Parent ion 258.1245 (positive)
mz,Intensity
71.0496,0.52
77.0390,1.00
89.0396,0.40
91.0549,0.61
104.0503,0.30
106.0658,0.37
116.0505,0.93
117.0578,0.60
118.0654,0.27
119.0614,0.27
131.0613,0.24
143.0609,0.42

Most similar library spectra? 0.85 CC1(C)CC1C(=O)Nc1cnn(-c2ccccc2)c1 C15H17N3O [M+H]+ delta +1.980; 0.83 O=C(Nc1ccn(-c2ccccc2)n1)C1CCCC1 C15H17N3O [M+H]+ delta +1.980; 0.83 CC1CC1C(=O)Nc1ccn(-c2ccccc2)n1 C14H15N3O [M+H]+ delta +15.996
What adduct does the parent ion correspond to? [M+H]+
Assigned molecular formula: C14H15N3O2
Proposed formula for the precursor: C14H16N3O2+
Diagnostic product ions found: 77.0390 = phenyl
Predicted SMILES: C1(C(=O)Nc2ccn(-c3ccccc3)n2)CCCO1
Molecule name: N-(1-phenyl-1H-pyrazol-3-yl)oxolane-2-carboxamide
Which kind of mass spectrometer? Bruker timsTOF Pro 2
Energy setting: 60 eV
Collision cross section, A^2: 159.8
